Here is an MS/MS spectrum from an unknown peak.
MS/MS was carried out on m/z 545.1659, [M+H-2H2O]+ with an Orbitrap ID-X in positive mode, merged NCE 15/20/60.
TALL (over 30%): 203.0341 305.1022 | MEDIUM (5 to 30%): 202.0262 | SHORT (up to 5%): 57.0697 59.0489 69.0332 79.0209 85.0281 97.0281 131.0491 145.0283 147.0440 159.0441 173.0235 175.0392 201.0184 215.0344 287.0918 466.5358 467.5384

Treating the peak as [M+H-2H2O]+ leaves a neutral of 545.1659 + 35.0139 = 580.1798 Da.
Note: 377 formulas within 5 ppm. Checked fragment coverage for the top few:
C20H32N6O12S -0.2 ppm, 99%
C16H28F4N10O7S -0.3 ppm, 99%
C28H36O9S2 -0.6 ppm, 99%
C24H32F4N4O4S2 -0.6 ppm, 99%
C27H32O14 +0.9 ppm, 98%
Result: C27H32O14 (+0.9 ppm, RDBE 12). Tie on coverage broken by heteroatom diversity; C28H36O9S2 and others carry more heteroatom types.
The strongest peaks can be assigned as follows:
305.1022 C16H17O6+, loss of C11H12O6
287.0918 C16H15O5+, loss of C11H14O7
203.0341 C11H7O4+, loss of C16H22O8
202.0262 C11H6O4+, loss of C16H23O8
201.0184 C11H5O4+, loss of C16H24O8
159.0441 C10H7O2+, loss of C17H22O10
85.0281 C4H5O2+, loss of C23H24O10
Q: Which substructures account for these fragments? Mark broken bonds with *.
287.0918 *C(*)Oc1cc(O)c2c(c1)OC(c1ccc(O)cc1)CC2=O
85.0281 *C(C)C(O)C(*)O
Identity: Naringenin-7-O-rutinoside, C27H32O14, structure c1c(OC2OC(COC3OC(C)C(O)C(O)C3O)C(O)C(O)C2O)cc(O)c2c1OC(c1ccc(O)cc1)CC2=O.
NP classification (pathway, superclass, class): Shikimates and Phenylpropanoids / Flavonoids / Flavanones
Reported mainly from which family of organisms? Rutaceae
